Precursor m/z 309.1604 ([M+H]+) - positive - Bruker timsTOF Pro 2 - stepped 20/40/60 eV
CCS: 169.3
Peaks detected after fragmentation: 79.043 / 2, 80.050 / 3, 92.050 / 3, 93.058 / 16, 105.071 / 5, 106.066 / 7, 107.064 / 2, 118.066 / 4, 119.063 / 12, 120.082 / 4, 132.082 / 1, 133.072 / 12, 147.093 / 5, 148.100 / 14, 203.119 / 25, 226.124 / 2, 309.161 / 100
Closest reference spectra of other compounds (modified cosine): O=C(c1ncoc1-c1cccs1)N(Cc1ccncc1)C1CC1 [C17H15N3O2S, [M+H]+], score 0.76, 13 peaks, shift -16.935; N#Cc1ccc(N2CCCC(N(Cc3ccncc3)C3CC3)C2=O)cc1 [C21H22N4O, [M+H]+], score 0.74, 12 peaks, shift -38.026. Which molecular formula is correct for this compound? C19H20N2O2. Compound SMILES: O=C(C1CCc2ccccc2O1)N(Cc1ccncc1)C1CC1.
